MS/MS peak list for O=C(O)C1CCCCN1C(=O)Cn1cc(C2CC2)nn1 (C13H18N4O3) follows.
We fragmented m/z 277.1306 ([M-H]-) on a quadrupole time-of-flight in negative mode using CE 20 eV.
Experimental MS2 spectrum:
108.0559; 17% [C5H6N3-] | 128.0712; 48% [C6H10NO2-] | 148.0515; 3% [C7H6N3O-] | 177.1032; 80% | 205.1345; 63% | 233.1407; 40% [C12H17N4O-] | 259.1190; 17% [C13H15N4O2-] | 277.1309; 100% [C13H17N4O3-]
CCS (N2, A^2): 170.0
